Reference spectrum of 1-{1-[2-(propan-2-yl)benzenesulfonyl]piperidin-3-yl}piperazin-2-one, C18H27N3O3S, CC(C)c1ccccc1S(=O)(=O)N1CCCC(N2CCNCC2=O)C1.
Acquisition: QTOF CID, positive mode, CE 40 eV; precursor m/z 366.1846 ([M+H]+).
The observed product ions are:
366.1853 (20, C18H28N3O3S+), 338.1901 (22, C17H28N3O2S+), 266.1216 (93, C14H20NO2S+), 212.0744 (81, C10H14NO2S+), 183.0478 (86, C9H11O2S+), 181.0325 (36, C9H9O2S+), 165.0373 (100, C9H9OS+), 154.1343 (35, C8H16N3+), 148.0344 (25, C9H8S+), 137.0425 (37, C8H9S+), 135.0270 (36, C8H7S+), 111.0924 (14, C6H11N2+), 97.0767 (11, C5H9N2+), 91.0550 (45, C7H7+), 83.0737 (37, C5H9N+), 82.0659 (26, C5H8N+)
CCS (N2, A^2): 184.3
